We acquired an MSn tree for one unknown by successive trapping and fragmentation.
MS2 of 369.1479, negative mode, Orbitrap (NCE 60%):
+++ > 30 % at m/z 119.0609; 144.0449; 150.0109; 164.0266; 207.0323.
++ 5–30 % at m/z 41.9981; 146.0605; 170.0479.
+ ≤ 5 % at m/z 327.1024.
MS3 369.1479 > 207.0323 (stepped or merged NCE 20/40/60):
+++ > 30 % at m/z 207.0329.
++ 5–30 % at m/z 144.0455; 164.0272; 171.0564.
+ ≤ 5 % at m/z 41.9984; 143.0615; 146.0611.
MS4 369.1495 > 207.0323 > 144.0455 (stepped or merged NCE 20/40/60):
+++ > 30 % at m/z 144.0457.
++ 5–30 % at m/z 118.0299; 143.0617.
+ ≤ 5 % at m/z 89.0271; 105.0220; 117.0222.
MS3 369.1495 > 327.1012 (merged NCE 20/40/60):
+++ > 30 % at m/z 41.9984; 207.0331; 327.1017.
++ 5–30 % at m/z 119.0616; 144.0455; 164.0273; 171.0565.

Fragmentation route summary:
C20H22ClN4O- -(C10H14N2)-> C10H8ClN2O-
C20H22ClN4O- -(C3H6)-> C17H16ClN4O-
ADDUCT	[M-H]-
FORMULA	C20H23ClN4O
SMILES	CC(C)n1cc2c(n1)C(NC(=O)Cc1c[nH]c3cccc(Cl)c13)CCC2
